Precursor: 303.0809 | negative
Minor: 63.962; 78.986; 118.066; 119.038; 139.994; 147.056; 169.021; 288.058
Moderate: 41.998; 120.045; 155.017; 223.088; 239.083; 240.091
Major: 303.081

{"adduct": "[M-H]-", "formula": "C15H16N2O3S", "precursor_ion": "C15H15N2O3S-", "fragments": "223.088 C14H11N2O-, 155.017 C7H7O2S-, 120.045 C7H6NO-, 78.986 CH3O2S-, 41.998 CNO-", "smiles": "c1cc(NCc2ccc(C(N)=O)cc2)ccc1S(C)(=O)=O", "instrument": "Orbitrap ID-X", "collision_energy": "NCE 20/45/60 merged"}
